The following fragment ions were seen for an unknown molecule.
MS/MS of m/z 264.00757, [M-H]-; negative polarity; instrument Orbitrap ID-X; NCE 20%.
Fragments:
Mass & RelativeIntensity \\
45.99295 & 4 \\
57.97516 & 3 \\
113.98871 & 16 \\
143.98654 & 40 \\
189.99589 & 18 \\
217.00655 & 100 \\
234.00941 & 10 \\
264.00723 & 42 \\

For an [M-H]- ion, the uncharged species has mass 264.00757 + 1.0073 = 265.0148 Da.
18 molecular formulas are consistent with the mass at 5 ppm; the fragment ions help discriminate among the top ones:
C7H11ClF3NO2S -1.0 ppm, 64%
C8H9FNO6P -1.2 ppm, 55%
C5H7F4N3O3S +1.6 ppm, 33%
C9H9ClFNO5 -1.8 ppm, 89%
C10H7N3O4S -3.3 ppm, 100%
Most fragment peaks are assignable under C10H7N3O4S, so it is kept (-3.3 ppm, RDBE 9).
Fragment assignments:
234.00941 C10H6N2O3S-, loss of nitric oxide (NO)
217.00655 C10H5N2O2S-, loss of HNO2
143.98654 C3H2N3O2S-, loss of C7H4O2
113.98871 C3H2N2OS-, loss of C7H4NO3
45.99295 NO2-, loss of C10H6N2O2S
Substructure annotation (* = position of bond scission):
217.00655 *c1cnc(NC(=O)c2ccccc2O)s1
143.98654 *Nc1ncc([N+](=O)[O-])s1
113.98871 *c1ncc([N+](*)=O)s1
What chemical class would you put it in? Benzenoids > Benzene and substituted derivatives > Benzoic acids and derivatives
Thus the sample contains Tizoxanide (C10H7N3O4S), drawn as [N+](=O)([O-])c1cnc(NC(=O)c2ccccc2O)s1.
